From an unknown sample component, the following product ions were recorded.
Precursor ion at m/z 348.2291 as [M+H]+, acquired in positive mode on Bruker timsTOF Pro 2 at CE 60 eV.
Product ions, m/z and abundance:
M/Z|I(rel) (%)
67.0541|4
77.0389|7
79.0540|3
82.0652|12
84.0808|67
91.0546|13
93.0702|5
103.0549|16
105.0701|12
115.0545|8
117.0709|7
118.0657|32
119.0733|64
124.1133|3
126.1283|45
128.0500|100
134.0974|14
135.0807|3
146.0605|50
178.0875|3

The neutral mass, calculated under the [M+H]+ assumption, is 348.2291 - 1.0073 = 347.2218 Da.
10 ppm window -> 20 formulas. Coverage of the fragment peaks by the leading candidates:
C19H29N3O3 +2.7 ppm, 100%
C17H26FN7 -4.5 ppm, 99%
C19H29F4N -5.2 ppm, 64%
C24H29NO -8.9 ppm, 99%
The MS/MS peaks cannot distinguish C19H29N3O3 from C17H26FN7. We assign C19H29N3O3 (+2.7 ppm error, RDBE 7).
Fragment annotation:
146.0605 C9H8NO+, loss of C10H22N2O2
128.0500 C9H6N+, loss of C10H24N2O3
126.1283 C8H16N+, loss of C11H14N2O3
119.0733 C8H9N+, loss of C11H21N2O3
84.0808 C5H10N+, loss of C14H20N2O3; tetrahydropyridinium (piperidine type)
Fragments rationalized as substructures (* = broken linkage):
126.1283 *C1CCN(C(C)C)CC1
119.0733 *NC(*)Cc1ccccc1
Best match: methyl N-(2-phenyl-1-{[1-(propan-2-yl)piperidin-4-yl]carbamoyl}ethyl)carbamate (C19H29N3O3), SMILES COC(=O)NC(Cc1ccccc1)C(=O)NC1CCN(C(C)C)CC1
